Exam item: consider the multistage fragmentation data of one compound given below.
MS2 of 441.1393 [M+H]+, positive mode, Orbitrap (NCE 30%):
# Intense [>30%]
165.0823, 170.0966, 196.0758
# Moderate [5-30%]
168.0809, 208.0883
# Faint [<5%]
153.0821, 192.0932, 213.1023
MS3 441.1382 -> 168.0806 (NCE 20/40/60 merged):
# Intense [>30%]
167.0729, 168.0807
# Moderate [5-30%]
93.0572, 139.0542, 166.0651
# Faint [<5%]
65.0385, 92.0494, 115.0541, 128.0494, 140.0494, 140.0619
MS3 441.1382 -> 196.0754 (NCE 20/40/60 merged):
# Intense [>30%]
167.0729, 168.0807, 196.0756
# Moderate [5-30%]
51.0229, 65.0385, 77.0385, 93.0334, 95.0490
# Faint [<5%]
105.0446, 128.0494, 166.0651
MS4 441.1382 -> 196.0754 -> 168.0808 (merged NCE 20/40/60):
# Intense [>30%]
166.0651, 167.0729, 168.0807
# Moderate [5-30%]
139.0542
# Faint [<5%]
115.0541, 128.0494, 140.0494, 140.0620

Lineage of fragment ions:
C22H22FN4O3S+ -(C10H12FN3O3S)-> C12H10N+
C22H22FN4O3S+ -(C9H12FN3O2S)-> C13H10NO+ -(CO)-> C12H10N+
What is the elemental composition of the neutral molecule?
C22H21FN4O3S
Annotation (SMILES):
CN1c2ccc(F)cc2N(CCNC(=O)N(c2ccccc2)c2ccccc2)S1(=O)=O
